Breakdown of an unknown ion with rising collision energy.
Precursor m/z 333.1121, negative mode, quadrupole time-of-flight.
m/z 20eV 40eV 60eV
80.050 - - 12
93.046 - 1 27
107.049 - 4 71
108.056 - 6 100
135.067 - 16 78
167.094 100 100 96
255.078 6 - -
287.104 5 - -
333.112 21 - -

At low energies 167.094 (C7H11N4O-) dominates the spectrum; 108.056 (C5H6N3-) does so at high energies.
Q: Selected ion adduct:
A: [M-H]-
Q: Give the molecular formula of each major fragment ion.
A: 167.094 C7H11N4O-; 135.067 C6H7N4-; 108.056 C5H6N3-; 93.046 C5H5N2-; 80.050 C5H6N-
Q: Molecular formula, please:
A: C16H19ClN4O2
Q: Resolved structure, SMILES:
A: COC1CN(C(=O)Cc2ccc(C)cc2Cl)CC1c1c[nH]nn1
